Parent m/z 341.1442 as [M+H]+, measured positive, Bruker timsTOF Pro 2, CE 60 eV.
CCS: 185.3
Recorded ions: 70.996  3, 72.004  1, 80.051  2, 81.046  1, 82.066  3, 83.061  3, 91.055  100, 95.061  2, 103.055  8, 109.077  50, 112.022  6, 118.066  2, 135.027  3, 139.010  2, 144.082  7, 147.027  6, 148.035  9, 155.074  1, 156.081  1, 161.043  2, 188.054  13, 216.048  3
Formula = C18H20N4OS
Smiles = Cc1nc(Cc2ccccc2)sc1C(=O)NCCc1ccnn1C
